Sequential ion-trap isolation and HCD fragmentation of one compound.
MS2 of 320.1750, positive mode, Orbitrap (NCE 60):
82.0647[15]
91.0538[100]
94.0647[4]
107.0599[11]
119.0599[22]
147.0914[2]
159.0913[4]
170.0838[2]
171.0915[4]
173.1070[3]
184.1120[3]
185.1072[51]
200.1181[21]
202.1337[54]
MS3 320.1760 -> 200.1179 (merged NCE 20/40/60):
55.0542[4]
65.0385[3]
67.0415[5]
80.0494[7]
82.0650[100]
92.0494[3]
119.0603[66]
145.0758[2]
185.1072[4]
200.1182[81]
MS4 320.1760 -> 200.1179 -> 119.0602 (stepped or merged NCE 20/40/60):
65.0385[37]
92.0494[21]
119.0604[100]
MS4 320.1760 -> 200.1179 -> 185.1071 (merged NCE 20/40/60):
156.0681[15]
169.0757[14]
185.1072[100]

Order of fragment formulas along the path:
C20H22N3O+ -(C8H8O)-> C12H14N3+ -(C5H7N)-> C7H7N2+
C20H22N3O+ -(C8H8O)-> C12H14N3+ -(HN)-> C12H13N2+
Adduct	[M+H]+
Formula	C20H21N3O
Smiles	O=C(Cc1ccccc1)N1CCC(c2nc3ccccc3[nH]2)CC1
